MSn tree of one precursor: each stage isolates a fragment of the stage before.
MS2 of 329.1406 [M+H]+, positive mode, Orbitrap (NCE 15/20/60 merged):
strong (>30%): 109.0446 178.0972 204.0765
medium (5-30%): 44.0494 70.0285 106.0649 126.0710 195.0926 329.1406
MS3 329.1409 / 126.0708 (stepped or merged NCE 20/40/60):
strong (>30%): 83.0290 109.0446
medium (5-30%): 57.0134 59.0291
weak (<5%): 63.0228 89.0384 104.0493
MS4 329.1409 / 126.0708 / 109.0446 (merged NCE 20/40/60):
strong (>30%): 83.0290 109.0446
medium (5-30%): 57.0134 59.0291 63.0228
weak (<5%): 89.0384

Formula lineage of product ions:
C17H18FN4O2+, minus C10H9N3O2 gives C7H9FN+, minus H3N gives C7H6F+
Question: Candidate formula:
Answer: C17H17FN4O2
Question: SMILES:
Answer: O=C(NCCn1cc(-c2ccco2)cn1)NCc1ccc(F)cc1
